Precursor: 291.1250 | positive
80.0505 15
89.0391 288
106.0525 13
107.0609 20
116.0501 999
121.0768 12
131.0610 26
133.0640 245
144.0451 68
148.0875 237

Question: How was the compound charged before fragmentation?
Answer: [M+H]+
Question: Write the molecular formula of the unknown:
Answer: C17H14N4O
Question: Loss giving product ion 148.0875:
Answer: C9H5NO
Question: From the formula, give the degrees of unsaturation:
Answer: 13
Question: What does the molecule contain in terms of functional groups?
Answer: amide, benzene ring, indole, imidazole
Question: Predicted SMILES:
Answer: Cn1c(NC(=O)c2cccc3cc[nH]c23)nc2ccccc21
Question: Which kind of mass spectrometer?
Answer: Bruker timsTOF Pro 2
Question: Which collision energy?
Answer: 60 eV
